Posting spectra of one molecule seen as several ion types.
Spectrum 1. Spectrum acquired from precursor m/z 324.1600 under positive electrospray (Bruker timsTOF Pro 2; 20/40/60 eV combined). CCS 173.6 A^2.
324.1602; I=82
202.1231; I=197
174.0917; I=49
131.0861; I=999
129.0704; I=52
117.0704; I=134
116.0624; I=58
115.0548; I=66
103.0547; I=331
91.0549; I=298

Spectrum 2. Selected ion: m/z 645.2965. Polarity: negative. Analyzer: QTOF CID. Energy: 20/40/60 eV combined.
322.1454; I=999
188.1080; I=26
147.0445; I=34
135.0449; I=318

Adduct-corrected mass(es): 323.1527 from 324.1600 as [M+H]+; 323.1519 from 645.2965 as [2M-H]-.
{"formula": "C20H21NO3", "fragments": "from the [M+H]+ precursor, 202.1231 C13H16NO+; 131.0861 C10H11+; 117.0704 C9H9+; 103.0547 C8H7+; 91.0549 C7H7+", "smiles": "O=C(N1CCOc2ccc(O)cc2C1)C1(c2ccccc2)CCC1"}
